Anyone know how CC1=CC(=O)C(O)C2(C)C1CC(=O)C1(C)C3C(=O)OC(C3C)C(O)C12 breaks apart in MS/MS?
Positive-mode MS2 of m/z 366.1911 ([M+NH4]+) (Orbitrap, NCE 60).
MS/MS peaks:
123.0435=100 C7H7O2+
69.0331=49 C4H5O+
239.1431=43 C17H19O+
211.1481=43 C16H19+
133.0644=42 C9H9O+
224.1195=40 C16H16O+
135.0801=31 C9H11O+
109.0646=31 C7H9O+
105.0695=26 C8H9+
197.1324=26 C15H17+
107.0850=25 C8H11+
43.0176=24 C2H3O+
173.0957=23 C12H13O+
209.0959=23 C15H13O+
121.1009=23 C9H13+
121.0648=23 C8H9O+
